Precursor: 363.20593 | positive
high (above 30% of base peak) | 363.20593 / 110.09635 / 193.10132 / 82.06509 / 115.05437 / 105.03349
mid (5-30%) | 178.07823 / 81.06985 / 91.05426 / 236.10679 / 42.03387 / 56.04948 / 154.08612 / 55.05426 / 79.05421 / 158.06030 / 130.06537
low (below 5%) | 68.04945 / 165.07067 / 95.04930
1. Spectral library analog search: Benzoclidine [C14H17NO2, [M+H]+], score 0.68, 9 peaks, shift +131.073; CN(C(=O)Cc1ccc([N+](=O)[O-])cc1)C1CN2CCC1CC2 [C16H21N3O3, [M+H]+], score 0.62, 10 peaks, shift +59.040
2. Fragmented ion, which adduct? [M+H]+
3. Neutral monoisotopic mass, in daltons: 362.1994
4. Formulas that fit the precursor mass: C23H26N2O2 (-2.1 ppm), C17H31ClF4O (-3.6 ppm), C17H31ClN2O4 (+3.9 ppm), C16H26N8S (-4.0 ppm), C17H32Cl2N4 (-4.8 ppm); 21 CHNOPSFCl formulas within 5 ppm
5. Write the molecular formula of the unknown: C23H26N2O2
6. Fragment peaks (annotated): 236.10679 C16H14NO+, 193.10132 C15H13+, 178.07823 C14H10+, 115.05437 C9H7+, 110.09635 C7H12N+, 91.05426 C7H7+, 82.06509 C5H8N+, 81.06985 C6H9+
7. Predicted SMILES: C1(c2ccccc2)c2ccccc2CCN1C(=O)OC1CN2CCC1CC2
8. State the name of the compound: Solifenacin
9. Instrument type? Orbitrap ID-X
10. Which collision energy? merged NCE 20/45/60
